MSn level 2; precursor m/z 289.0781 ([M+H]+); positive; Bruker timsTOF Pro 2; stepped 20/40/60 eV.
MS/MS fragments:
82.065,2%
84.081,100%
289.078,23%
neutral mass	288.0699
candidate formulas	C12H14ClF5 (+1.4 ppm), C12H17ClN2O2S (+3.1 ppm), C13H9F5N2 (+7.8 ppm), C11H6F2N8 (+8.6 ppm); 52 CHNOPSFCl formulas within 10 ppm
formula	C12H17ClN2O2S
precursor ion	C12H18ClN2O2S+
fragments	84.081 C5H10N+
diagnostic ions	84.081 = tetrahydropyridinium (piperidine type)
smiles	CN(C1CCNCC1)S(=O)(=O)c1ccccc1Cl
name	2-chloro-N-methyl-N-(piperidin-4-yl)benzene-1-sulfonamide
